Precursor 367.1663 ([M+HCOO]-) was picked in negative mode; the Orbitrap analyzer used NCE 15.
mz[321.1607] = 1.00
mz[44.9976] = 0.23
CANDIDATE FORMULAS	C20H22N2O2 (-0.1 ppm), C12H23F5N2O2 (+0.4 ppm), C14H28Cl2N4 (-3.1 ppm), C17H23FN2O3 (-3.6 ppm); 14 CHNOPSFCl formulas within 5 ppm
FORMULA	C20H22N2O2
PRECURSOR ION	C21H23N2O4-
SMILES	CCOc1ccc(CNC(=O)CCc2cccc3[nH]ccc23)cc1
NAME	N-[(4-ETHOXYPHENYL)METHYL]-3-(1H-INDOL-4-YL)PROPANAMIDE
